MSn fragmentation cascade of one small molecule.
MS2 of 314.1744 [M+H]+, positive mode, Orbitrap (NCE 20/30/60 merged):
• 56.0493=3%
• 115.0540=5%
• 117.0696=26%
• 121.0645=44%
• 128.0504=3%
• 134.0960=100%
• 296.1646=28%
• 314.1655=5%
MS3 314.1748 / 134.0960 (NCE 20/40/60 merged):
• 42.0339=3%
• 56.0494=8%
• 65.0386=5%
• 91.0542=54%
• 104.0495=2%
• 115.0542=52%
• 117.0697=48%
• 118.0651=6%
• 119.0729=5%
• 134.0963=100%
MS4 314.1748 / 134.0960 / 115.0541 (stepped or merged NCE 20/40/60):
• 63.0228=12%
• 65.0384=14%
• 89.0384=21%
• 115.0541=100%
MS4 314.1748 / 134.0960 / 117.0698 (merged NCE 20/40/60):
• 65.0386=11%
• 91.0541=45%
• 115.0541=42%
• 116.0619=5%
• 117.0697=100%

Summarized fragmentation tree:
C19H24NO3+, minus C10H12O3 gives C9H12N+, minus H5N gives C9H7+
C19H24NO3+, minus C10H12O3 gives C9H12N+, minus H3N gives C9H9+
Which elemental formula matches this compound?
C19H23NO3
Canonical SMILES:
COc1ccc(CCC(=O)NCC(C)(O)c2ccccc2)cc1
